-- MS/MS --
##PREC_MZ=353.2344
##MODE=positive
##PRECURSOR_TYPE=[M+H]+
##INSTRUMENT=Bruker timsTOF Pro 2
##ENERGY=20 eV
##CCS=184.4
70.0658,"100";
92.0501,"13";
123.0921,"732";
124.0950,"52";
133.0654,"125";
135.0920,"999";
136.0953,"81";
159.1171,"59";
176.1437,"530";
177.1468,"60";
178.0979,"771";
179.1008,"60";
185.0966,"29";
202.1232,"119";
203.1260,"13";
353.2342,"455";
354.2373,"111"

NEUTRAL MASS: 352.2263
PRECURSOR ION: C21H29N4O+
FORMULA: C21H28N4O
RDBE: 10
GROUPS: urea, benzene ring, pyridine, pyrrolidine
SMILES: Cc1cccc(C)c1C1CCCN1C(=O)NCc1cccnc1N(C)C
